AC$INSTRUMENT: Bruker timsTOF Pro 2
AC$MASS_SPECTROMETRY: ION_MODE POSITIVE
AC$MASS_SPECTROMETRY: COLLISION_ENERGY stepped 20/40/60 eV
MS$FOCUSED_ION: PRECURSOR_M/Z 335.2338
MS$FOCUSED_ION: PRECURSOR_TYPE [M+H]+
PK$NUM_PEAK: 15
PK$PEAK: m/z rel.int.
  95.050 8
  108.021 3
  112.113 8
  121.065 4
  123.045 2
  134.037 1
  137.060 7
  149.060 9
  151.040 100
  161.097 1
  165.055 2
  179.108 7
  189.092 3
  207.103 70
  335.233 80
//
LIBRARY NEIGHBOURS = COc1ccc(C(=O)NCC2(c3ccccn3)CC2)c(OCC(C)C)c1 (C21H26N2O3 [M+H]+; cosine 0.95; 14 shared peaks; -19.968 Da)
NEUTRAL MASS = 334.2256
CANDIDATE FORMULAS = C16H31FN2O4 (-0.8 ppm), C19H30N2O3 (+2.6 ppm), C17H32F2N2S (+3.3 ppm); 16 CHNOPSFCl formulas within 10 ppm
FORMULA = C19H30N2O3
PRECURSOR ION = C19H31N2O3+
GROUPS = amide; methoxy; tertiary amine; benzene ring; piperidine
SMILES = COc1ccc(C(=O)NCC2CCN(C)CC2)c(OCC(C)C)c1
